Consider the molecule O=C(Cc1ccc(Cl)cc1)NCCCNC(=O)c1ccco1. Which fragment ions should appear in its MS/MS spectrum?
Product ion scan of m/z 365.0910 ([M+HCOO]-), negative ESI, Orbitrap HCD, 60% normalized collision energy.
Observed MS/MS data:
Product m/z: 167.082, 150.995, 125.016, 99.056, 67.018, 44.998, 41.998
rel_int: 4, 5, 22, 3, 2, 100, 24
